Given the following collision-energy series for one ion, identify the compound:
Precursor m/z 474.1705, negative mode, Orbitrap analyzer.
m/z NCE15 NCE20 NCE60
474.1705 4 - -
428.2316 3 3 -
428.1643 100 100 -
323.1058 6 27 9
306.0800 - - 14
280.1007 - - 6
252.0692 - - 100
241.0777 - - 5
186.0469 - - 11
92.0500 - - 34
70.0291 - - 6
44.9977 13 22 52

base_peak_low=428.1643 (C23H19FN7O-); base_peak_high=252.0692 (C13H7FN5-)
Adduct: [M+HCOO]-
Fragments: 428.1643 C23H19FN7O-; 323.1058 C16H12FN6O-; 306.0800 C16H9FN5O-; 252.0692 C13H7FN5-; 92.0500 C6H6N-
Formula: C23H20FN7O
Name: 3-[9-(4-FLUOROPHENYL)PYRAZOLO[1,5-A][1,2,4]TRIAZOLO[3,4-C]PYRAZIN-3-YL]-N-[2-(3-PYRIDINYL)ETHYL]PROPANAMIDE
Smiles: c1cc(F)ccc1-c1cc2c3nnc(CCC(=O)NCCc4cccnc4)n3ccn2n1
